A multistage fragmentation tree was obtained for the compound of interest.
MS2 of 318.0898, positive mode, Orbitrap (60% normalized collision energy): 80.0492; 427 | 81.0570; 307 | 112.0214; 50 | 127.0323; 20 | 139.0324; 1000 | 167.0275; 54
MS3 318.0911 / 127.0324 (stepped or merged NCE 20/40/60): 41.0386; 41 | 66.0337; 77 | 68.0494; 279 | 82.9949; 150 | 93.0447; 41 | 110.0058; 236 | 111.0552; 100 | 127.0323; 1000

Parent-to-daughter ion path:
C15H16N3O3S+, minus C10H9NO3 gives C5H7N2S+
Q: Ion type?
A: [M+H]+
Q: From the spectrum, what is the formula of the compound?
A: C15H15N3O3S
Q: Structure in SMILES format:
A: COC(=O)c1ccccc1NC(=O)CSc1nccc(C)n1
Q: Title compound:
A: methyl 2-({[(4-methyl-2-pyrimidinyl)thio]acetyl}amino)benzoate
